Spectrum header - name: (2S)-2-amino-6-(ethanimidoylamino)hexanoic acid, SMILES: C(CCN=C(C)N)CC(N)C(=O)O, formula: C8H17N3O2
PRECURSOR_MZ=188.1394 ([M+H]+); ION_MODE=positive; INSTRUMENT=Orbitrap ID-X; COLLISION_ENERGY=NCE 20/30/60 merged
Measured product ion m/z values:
Tall (> 30 %): 84.081 / 130.086 / 143.118 / 188.140
Medium (5–30 %): 42.034 / 56.049 / 59.060 / 67.054
Short (≤ 5 %): 41.038 / 43.018 / 55.054 / 57.070 / 85.065 / 86.096 / 102.091
